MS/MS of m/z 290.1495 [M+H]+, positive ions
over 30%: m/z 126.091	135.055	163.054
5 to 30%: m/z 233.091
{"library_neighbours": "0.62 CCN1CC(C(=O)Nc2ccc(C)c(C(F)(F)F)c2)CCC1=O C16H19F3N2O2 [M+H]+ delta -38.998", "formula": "C15H19N3O3", "smiles": "CCC1NCCC1C(=O)Nc1ccc2c(c1)OCC(=O)N2", "instrument": "Bruker timsTOF Pro 2", "collision_energy": "20/40 eV combined", "ccs": "191.8"}
